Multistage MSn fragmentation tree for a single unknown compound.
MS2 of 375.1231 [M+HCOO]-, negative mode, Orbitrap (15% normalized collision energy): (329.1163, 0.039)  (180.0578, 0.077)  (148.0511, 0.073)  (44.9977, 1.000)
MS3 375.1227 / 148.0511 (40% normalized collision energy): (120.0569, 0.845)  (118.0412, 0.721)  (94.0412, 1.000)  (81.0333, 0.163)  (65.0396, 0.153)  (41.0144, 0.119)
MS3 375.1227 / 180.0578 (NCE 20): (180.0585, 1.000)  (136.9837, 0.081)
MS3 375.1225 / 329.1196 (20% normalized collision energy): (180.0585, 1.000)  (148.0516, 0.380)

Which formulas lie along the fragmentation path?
C18H20ClN4O3-, minus C11H14ClNO2 gives C7H6N3O-
C18H20ClN4O3-, minus C8H9N3O3 gives C10H11ClN-
C18H20ClN4O3-, minus CH2O2 gives C17H18ClN4O-
formula	C17H19ClN4O
smiles	C1CC(C(=O)N2CC(C)(C)c3c(Cl)cccc32)Cn2cnnc21
